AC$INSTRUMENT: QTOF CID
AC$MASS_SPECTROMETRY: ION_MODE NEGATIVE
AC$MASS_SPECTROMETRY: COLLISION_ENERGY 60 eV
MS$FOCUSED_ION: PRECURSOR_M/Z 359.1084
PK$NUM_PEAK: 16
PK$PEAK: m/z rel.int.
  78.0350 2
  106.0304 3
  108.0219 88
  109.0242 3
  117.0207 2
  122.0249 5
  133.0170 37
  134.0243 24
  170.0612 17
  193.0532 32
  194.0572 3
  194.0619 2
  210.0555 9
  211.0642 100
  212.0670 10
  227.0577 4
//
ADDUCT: [M-H]-
NEUTRAL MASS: 360.1144
FRAGMENTS: 211.0642 C13H9NO2-; 134.0243 C7H4NO2-; 133.0170 C7H3NO2-
FORMULA: C18H20N2O4S
RDBE: 10
SMILES: c1cc(O)c(NC(=O)c2ccccc2)cc1S(=O)(=O)N1CCCCC1
